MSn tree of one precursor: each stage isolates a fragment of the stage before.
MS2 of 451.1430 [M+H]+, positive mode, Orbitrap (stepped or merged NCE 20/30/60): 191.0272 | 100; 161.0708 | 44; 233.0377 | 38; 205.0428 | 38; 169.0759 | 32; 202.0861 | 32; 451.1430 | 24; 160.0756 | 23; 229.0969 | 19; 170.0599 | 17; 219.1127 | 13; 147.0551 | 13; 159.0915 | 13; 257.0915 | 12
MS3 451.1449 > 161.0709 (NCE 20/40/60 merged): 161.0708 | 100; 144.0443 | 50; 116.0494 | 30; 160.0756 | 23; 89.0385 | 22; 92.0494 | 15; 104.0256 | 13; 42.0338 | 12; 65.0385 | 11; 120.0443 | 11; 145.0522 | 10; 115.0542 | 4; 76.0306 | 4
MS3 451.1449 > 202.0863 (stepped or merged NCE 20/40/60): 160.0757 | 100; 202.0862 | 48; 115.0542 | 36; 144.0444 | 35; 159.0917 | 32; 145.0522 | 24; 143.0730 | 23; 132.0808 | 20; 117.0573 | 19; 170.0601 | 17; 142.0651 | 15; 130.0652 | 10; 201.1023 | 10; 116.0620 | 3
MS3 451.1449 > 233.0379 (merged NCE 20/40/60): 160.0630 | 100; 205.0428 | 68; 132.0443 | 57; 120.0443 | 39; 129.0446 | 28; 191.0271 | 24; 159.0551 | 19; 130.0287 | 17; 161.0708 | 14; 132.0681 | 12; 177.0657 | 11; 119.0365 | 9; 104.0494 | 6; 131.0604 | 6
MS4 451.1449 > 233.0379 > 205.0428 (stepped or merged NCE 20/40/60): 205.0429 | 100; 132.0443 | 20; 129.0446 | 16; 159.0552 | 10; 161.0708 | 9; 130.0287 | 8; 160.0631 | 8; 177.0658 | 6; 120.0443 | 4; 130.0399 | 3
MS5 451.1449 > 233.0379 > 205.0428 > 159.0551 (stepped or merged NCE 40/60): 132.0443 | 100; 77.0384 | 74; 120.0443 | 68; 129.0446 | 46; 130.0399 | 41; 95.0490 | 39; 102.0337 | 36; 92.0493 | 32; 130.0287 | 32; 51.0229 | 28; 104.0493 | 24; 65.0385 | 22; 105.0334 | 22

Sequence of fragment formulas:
C23H23N4O4S+ -(C14H14N2O3S)-> C9H9N2O+
C23H23N4O4S+ -(C11H11N3O2S)-> C12H12NO2+
C23H23N4O4S+ -(C12H14N2O2)-> C11H9N2O2S+ -(CO)-> C10H9N2OS+ -(CH2S)-> C9H7N2O+
Formula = C23H22N4O4S
Smiles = COC(=O)C(Cc1c[nH]c2ccccc12)NC(=O)CSCc1nc(=O)c2ccccc2[nH]1
Name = methyl rac-(2S)-3-(1H-indol-3-yl)-2-[[2-[(4-oxo-3H-quinazolin-2-yl)methylsulfanyl]acetyl]amino]propanoate
